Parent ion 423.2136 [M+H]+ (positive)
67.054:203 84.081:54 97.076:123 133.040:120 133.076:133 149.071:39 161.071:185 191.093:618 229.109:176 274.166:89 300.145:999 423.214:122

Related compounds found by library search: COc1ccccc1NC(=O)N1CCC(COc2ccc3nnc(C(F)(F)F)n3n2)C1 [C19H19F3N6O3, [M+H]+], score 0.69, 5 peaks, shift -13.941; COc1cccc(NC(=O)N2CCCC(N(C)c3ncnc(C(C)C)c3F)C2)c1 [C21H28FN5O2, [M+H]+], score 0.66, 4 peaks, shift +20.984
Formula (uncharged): C22H26N6O3
Annotate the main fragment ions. 300.145 C15H18N5O2+, 191.093 C9H11N4O+, 67.054 C5H7+
Any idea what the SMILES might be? COc1ccccc1NC(=O)N1CCC(n2nc(-n3nc(C)cc3C)ccc2=O)CC1
Which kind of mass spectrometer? Orbitrap ID-X, MSn scans merged into one pseudo-MS2
CE: stepped or merged NCE 20/30/40/60
